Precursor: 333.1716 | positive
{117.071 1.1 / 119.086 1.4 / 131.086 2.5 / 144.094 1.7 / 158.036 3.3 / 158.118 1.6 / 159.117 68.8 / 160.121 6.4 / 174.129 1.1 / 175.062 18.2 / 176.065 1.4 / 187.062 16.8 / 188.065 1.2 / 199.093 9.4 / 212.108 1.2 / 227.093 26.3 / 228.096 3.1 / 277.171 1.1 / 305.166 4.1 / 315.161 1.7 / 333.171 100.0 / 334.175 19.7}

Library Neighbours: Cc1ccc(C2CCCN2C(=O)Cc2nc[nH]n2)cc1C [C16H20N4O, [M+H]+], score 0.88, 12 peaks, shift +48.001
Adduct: [M+H]+
Neutral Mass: 332.1637
Formula: C20H20N4O
Fragments: 227.093 C12H11N4O+; 187.062 C9H7N4O+; 175.062 C8H7N4O+; 159.117 C12H15+; 158.036 C8H4N3O+
Smiles: Cc1cccc(C2CCCN2C(=O)c2nnc3ccccc3n2)c1C
Instrument: Bruker timsTOF Pro 2
Collision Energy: 20 eV
Ccs: 255.8
